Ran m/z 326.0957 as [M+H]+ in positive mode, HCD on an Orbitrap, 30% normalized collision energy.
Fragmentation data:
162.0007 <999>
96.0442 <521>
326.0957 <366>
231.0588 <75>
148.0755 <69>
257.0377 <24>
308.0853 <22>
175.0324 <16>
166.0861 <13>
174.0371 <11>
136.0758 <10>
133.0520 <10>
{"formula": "C17H15N3O2S", "smiles": "O=C(c1ccc2ncsc2c1)N1CC(COc2cccnc2)C1"}
